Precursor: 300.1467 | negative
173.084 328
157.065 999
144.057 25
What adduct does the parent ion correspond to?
[M-H]-
Candidate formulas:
C15H19N5O2 (+0.3 ppm), C11H24FNO7 (+1.0 ppm), C12H25F2NO3S (+5.5 ppm); 23 CHNOPSFCl formulas within 10 ppm
State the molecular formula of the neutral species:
C15H19N5O2
Identify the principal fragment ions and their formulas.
173.084 C9H9N4-
What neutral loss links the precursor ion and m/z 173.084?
C6H9NO2
Report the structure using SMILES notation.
O=C(NCc1nc(-c2ccccc2)n[nH]1)NCC1CCCO1
Name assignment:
3-[(oxolan-2-yl)methyl]-1-[(3-phenyl-1H-1,2,4-triazol-5-yl)methyl]urea
Instrument:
Bruker timsTOF Pro 2
Which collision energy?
60 eV
CCS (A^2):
173.0
